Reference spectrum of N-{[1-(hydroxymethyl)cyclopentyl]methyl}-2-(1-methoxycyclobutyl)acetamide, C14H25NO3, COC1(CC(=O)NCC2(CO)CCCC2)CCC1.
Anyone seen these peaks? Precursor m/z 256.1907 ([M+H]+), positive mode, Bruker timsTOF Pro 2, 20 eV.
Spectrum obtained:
Strong, 30-100%: 224.1654 [C13H22NO2+] / 95.0864 [C7H11+]
Medium, 5-30%: 138.0921 [C8H12NO+] / 256.1914 [C14H26NO3+] / 156.1027 [C8H14NO2+] / 206.1542 [C13H20NO+] / 112.1128 [C7H14N+] / 74.0241
Weak, 0-5%: 69.0702 [C5H9+] / 112.0764 [C6H10NO+] / 130.1233 [C7H16NO+] / 81.0703 [C6H9+] / 182.1544 [C11H20NO+]
Collision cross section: 161.9
